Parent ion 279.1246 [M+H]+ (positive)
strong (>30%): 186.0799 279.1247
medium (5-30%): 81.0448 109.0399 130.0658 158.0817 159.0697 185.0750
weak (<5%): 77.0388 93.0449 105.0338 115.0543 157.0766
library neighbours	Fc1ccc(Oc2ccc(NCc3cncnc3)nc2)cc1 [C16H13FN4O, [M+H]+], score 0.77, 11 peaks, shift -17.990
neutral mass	278.1168
candidate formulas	C16H14N4O (+2.0 ppm), C8H15F5N4O (+2.6 ppm), C12H19FO6 (+2.7 ppm), C12H22O5S (-5.3 ppm); 21 CHNOPSFCl formulas within 10 ppm
formula	C16H14N4O
precursor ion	C16H15N4O+
fragments	186.0799 C11H10N2O+, 157.0766 C10H9N2+, 109.0399 C5H5N2O+, 81.0448 C4H5N2+
groups	benzene ring; pyridine; pyrimidine
smiles	c1ncc(CNc2ccc(Oc3ccccc3)cn2)cn1
name	5-phenoxy-N-[(pyrimidin-5-yl)methyl]pyridin-2-amine
instrument	Bruker timsTOF Pro 2
collision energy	stepped 20/40/60 eV
ccs	170.3
